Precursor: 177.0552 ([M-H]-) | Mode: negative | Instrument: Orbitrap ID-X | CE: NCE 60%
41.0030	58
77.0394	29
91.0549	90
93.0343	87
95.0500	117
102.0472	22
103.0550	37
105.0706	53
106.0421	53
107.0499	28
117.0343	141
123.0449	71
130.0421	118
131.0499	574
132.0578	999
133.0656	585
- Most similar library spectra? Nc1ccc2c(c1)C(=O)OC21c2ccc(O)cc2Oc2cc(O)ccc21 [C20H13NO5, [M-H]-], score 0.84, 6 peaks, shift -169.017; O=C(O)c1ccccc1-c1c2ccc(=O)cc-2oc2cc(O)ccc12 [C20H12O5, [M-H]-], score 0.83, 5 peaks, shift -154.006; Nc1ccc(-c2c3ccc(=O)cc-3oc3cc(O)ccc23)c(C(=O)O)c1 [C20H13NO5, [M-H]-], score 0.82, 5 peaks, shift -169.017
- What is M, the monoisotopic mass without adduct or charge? 178.0630
- Which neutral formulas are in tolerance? C8H12F2S (-1.7 ppm), C5H11ClN4O (+1.9 ppm), C10H10O3 (-2.9 ppm)
- Neutral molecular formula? C10H10O3
- Structural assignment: CCC1OC(=O)c2cc(O)ccc21
- Putative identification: 3-ethyl-6-hydroxyphthalide
- Reported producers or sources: Curvularia lunata
